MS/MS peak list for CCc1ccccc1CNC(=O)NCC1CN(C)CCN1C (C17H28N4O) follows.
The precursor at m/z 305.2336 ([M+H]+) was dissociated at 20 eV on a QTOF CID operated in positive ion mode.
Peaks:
- intense [>30%]: 305.2341	170.1298
- moderate [5-30%]: 144.1506	127.1240
Collision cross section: 174.1
